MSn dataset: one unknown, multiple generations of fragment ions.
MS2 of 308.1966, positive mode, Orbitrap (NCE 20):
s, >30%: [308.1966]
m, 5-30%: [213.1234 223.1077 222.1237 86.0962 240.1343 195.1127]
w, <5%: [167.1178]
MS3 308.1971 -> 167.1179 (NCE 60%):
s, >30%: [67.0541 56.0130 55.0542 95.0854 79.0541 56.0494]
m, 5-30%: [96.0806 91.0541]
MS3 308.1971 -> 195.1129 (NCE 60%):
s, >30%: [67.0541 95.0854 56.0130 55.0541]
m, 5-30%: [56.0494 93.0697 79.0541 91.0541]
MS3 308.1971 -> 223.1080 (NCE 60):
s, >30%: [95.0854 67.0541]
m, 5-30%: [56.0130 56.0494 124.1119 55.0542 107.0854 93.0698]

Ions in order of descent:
C16H26N3O3+ -(C7H11NO2)-> C9H15N2O+
C16H26N3O3+ -(C6H11NO)-> C10H15N2O2+
C16H26N3O3+ -(C5H11N)-> C11H15N2O3+
ADDUCT: [M+H]+
FORMULA: C16H25N3O3
CLASS: Organic acids and derivatives > Carboxylic acids and derivatives > Amino acids, peptides, and analogues
SMILES: CC1CCCCC12NC(=O)N(CC(=O)NC1CCCC1)C2=O
